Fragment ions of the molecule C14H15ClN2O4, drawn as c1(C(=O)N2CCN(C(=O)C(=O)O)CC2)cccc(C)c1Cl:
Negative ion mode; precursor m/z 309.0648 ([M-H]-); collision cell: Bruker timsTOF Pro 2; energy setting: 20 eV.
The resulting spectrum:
125.0151[53%]
125.0182[21%]
166.0453[8%]
209.0852[38%]
237.0797[100%]
281.0686[67%]
CCS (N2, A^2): 178.5
